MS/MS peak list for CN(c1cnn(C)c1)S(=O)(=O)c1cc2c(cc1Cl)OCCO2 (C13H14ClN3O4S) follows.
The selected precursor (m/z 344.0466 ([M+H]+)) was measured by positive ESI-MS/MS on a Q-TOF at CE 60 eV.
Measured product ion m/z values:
**WEAK [≤ 5 %]** 169.0059 84.0686 68.0504 81.0456 [C4H5N2+]
**MEDIUM [5–30 %]** 96.0562 [C4H6N3+] 69.0457 [C3H5N2+] 140.9746 [C4HN2O2S+] 93.0452 [C5H5N2+] 112.9795 [C5H2ClO+]
**STRONG [> 30 %]** 110.0718 [C5H8N3+] 83.0612 [C4H7N2+]
Collision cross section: 176.2
